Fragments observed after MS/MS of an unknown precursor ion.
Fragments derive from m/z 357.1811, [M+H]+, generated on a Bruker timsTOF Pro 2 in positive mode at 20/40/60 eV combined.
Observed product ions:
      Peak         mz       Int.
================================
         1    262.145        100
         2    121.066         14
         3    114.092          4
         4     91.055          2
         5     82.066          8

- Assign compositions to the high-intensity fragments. 262.145 C15H20NO3+, 121.066 C8H9O+, 82.066 C5H8N+
- Ion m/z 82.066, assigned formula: C5H8N+
- Peaks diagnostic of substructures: 91.055 = benzyl/tropylium
- What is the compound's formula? C20H24N2O4
- Functional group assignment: amide, methoxy, benzene ring, pyridine, pyrrolidine
- Tentative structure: COc1cccc(CC(=O)N2CC(OC)CC2COc2cccnc2)c1
